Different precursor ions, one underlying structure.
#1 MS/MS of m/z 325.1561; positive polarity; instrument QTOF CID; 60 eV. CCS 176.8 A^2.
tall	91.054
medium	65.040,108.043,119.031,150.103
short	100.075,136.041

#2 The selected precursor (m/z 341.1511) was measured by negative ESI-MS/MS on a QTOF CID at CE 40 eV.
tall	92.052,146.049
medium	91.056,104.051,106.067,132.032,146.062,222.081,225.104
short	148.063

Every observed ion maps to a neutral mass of 342.1594 from 325.1561 as [M+H-H2O]+, 342.1584 from 341.1511 as [M-H]-.
Anyone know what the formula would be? C19H22N2O4. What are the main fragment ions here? from the [M-H]- precursor, 225.104 C14H13N2O-, 146.062 C9H8NO-, 146.049 C8H6N2O-, 104.051 C7H6N-, 92.052 C6H6N-. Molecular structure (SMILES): Cc1ncc(C(=O)O)cc1C(=O)N(Cc1ccccc1)CC(C)(C)O.
